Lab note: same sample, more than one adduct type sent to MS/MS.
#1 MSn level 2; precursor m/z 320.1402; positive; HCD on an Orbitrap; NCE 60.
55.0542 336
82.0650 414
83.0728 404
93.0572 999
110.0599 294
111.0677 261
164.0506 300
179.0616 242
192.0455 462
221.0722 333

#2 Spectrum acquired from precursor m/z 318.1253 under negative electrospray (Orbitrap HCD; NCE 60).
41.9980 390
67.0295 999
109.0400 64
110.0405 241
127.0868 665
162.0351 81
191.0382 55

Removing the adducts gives 319.1329 from 320.1402 as [M+H]+; 319.1326 from 318.1253 as [M-H]-.
Elemental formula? C16H18FN3O3. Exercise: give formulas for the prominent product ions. from the [M+H]+ precursor, 192.0455 C10H7FNO2+, 93.0572 C6H7N+, 83.0728 C5H9N+, 82.0650 C5H8N+, 55.0542 C4H7+. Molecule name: 1-[1-(3-fluorophenyl)-2,5-dioxopyrrolidin-3-yl]piperidine-4-carboxamide. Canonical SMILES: NC(=O)C1CCN(C2CC(=O)N(c3cccc(F)c3)C2=O)CC1.
